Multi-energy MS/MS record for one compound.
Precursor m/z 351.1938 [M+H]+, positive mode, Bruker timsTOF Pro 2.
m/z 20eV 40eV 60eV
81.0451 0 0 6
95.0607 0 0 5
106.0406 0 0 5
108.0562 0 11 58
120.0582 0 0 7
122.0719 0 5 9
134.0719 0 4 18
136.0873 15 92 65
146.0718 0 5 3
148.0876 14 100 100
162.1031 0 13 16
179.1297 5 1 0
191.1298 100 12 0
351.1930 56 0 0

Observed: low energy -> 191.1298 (C10H15N4+) base peak; high energy -> 148.0876 (C8H10N3+) base peak.
- Neutral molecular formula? C19H22N6O
- Compound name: 1-[2-(3-phenyl-1,2,4-oxadiazol-5-yl)ethyl]-4-(pyridazin-3-yl)-1,4-diazepane
- 2D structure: c1ccc(-c2noc(CCN3CCCN(c4cccnn4)CC3)n2)cc1
